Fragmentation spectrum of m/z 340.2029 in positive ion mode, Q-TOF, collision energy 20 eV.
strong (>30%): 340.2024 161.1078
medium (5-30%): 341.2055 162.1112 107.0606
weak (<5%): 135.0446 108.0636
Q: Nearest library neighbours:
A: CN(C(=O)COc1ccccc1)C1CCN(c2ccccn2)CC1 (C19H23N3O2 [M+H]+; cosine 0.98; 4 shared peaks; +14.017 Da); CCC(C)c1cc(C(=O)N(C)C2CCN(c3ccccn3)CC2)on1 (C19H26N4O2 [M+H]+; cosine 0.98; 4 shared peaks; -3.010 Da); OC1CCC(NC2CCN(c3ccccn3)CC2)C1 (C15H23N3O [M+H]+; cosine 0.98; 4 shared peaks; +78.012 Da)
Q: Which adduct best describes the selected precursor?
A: [M+H]+
Q: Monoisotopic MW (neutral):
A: 339.1947
Q: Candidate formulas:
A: C11H27FN7O2P (+2.5 ppm), C20H25N3O2 (+2.8 ppm), C15H26ClN7 (+5.3 ppm), C15H23F2N7 (-7.9 ppm), C25H25N (-9.1 ppm); 29 CHNOPSFCl formulas within 10 ppm
Q: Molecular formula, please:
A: C20H25N3O2
Q: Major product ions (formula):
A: 161.1078 C10H13N2+, 135.0446 C8H7O2+, 107.0606 C6H7N2+
Q: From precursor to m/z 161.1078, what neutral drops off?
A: C10H13NO2
Q: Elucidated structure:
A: Cc1ccc(OCC(=O)N(C)C2CCN(c3ccccn3)CC2)cc1
